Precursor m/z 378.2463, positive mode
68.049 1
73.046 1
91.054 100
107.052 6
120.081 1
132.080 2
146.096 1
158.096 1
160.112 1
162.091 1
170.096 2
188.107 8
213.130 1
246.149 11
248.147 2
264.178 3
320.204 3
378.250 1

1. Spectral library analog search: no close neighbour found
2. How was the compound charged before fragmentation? [M+H]+
3. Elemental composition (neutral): C21H35NO3Si
4. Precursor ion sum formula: C21H36NO3Si+
5. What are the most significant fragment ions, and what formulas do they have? 246.149 C15H20NO2+, 188.107 C12H14NO+, 91.054 C7H7+
6. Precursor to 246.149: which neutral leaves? C6H16OSi
7. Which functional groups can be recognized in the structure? tertiary amine, benzene ring, pyrrolidine
8. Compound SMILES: CC1(C)OC2CN(Cc3ccccc3)C(CO[Si](C)(C)C(C)(C)C)C2O1
9. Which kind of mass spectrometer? Orbitrap ID-X
10. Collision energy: 45% (normalized)
